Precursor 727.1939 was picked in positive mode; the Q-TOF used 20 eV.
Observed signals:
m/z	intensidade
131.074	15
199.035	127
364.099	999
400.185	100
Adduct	[2M+H]+
Neutral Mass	363.0921
Formula	C16H18ClN5OS
Smiles	CC(C)Sc1cccc(Cl)c1CNc1nnc(-c2cnn(C)c2)o1
